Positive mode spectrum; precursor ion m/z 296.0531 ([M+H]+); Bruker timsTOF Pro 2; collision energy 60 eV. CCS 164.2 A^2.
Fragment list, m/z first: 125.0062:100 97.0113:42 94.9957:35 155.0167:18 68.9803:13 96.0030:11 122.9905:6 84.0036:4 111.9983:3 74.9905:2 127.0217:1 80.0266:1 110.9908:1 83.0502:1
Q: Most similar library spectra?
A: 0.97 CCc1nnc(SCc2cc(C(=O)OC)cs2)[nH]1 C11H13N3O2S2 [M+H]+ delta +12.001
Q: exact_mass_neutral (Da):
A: 295.0449
Q: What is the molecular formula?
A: C12H13N3O2S2
Q: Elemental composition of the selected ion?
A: C12H14N3O2S2+
Q: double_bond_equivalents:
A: 8
Q: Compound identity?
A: methyl 5-{[(5-cyclopropyl-4H-1,2,4-triazol-3-yl)sulfanyl]methyl}thiophene-3-carboxylate
Q: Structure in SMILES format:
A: COC(=O)c1csc(CSc2nnc(C3CC3)[nH]2)c1
